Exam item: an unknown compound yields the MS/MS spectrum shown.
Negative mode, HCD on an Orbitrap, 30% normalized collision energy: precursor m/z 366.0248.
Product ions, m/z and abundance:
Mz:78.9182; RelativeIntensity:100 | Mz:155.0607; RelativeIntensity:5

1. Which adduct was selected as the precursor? [M-H]-
2. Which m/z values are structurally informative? 78.9182 = bromide
3. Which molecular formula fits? C18H14BrN3O
4. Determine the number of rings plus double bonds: 13
5. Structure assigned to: N-[(2-BROMOPHENYL)METHYL]-[2,3'-BIPYRIDINE]-5-CARBOXAMIDE
6. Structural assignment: O=C(NCc1ccccc1Br)c1ccc(-c2cccnc2)nc1
